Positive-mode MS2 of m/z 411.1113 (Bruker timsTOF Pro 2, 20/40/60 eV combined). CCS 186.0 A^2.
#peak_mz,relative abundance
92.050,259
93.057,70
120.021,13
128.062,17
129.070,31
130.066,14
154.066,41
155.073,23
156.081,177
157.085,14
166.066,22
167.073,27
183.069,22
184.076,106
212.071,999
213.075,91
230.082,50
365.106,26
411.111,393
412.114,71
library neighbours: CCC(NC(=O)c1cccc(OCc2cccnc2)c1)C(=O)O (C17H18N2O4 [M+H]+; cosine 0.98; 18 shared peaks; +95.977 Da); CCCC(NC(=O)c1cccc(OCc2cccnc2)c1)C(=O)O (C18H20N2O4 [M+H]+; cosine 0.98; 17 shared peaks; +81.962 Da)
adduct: [M+H]+
formula: C22H19ClN2O4
fragments: 212.071 C13H10NO2+, 184.076 C12H10NO+, 156.081 C11H10N+, 154.066 C11H8N+, 92.050 C6H6N+
smiles: O=C(NC(Cc1cccc(Cl)c1)C(=O)O)c1cccc(OCc2cccnc2)c1
